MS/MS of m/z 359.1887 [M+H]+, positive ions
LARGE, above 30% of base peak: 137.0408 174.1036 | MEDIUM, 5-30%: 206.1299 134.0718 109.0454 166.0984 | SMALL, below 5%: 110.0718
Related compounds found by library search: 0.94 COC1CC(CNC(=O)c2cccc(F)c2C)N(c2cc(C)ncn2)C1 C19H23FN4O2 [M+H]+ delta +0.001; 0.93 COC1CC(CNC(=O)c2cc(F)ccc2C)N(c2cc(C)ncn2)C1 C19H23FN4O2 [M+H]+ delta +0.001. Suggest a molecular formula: C19H23FN4O2. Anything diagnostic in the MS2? 109.0454 = fluorobenzyl. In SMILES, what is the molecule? COC1CC(CNC(=O)c2ccc(F)c(C)c2)N(c2cc(C)ncn2)C1. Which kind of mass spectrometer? Bruker timsTOF Pro 2. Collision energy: 40 eV. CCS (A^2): 188.3.
